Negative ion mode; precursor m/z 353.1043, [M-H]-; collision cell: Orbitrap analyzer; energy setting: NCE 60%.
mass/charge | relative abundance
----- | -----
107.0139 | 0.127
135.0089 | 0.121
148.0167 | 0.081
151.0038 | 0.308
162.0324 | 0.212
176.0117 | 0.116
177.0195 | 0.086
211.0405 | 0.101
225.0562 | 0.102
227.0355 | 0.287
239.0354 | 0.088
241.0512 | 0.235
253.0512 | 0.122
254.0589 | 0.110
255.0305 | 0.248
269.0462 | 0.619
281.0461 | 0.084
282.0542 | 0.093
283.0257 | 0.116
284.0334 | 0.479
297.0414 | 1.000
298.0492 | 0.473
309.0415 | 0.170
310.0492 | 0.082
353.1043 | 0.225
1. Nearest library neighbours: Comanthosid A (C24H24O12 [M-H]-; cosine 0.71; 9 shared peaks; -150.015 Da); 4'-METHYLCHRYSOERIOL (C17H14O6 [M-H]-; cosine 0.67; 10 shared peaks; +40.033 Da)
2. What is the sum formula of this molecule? C20H18O6
3. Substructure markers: 151.0038 = flavonoid A-ring RDA ion (1,3A-)
4. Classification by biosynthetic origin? Shikimates and Phenylpropanoids / Isoflavonoids
5. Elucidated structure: CC(C)=CCc1cc(-c2coc3cc(O)cc(O)c3c2=O)cc(O)c1O
6. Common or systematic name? Glycyrrhisoflavone
7. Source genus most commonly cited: Glycyrrhiza
